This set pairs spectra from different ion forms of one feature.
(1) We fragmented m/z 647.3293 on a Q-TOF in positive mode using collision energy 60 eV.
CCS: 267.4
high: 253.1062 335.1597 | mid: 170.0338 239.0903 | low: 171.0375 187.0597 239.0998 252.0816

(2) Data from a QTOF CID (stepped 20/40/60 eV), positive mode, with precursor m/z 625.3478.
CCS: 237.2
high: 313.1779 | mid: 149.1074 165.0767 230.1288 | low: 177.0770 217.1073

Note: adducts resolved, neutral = 312.1700 from 647.3293 as [2M+Na]+, 312.1703 from 625.3478 as [2M+H]+.
1. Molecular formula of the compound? C16H20N6O
2. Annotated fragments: from the [2M+H]+ precursor, 313.1779 C16H21N6O+, 217.1073 C11H13N4O+, 165.0767 C7H9N4O+, 149.1074 C9H13N2+
3. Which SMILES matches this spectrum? Cn1nccc1C1CCCCN1Cc1cc(=O)n2nccc2[nH]1
